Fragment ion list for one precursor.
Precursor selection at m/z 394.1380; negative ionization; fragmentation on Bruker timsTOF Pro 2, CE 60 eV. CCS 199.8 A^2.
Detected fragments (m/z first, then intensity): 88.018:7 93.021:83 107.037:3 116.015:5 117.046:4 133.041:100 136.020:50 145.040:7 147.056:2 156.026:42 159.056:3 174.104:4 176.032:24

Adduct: [M-H]-
Neutral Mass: 395.1457
Precursor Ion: C19H19F3N3O3-
Fragments: 136.020 C7H3FNO-; 133.041 C7H5N2O-; 93.021 C5H3NO-
Formula: C19H20F3N3O3
Smiles: O=C(Nc1ccccc1N1CCC(O)CC1)c1ccnc(OCC(F)(F)F)c1
